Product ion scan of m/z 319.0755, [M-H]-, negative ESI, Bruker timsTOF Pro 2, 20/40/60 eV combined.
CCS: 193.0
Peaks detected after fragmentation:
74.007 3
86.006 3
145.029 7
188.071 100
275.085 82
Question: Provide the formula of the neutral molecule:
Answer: C15H16N2O4S
Question: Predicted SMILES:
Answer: C(Cc1nc(C(=O)O)cs1)NC(=O)c1ccc(OC)cc1C
